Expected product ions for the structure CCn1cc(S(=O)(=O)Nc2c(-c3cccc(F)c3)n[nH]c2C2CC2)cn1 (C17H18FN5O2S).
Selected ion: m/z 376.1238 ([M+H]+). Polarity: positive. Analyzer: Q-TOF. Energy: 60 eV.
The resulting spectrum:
80.051	5
95.030	6
95.061	26
122.041	100
123.049	49
145.046	4
148.058	6
149.052	9
172.056	16
175.066	4
187.070	6
189.084	8
190.079	5
199.067	16
200.072	8
201.071	15
202.079	6
214.079	7
215.086	4
216.094	16
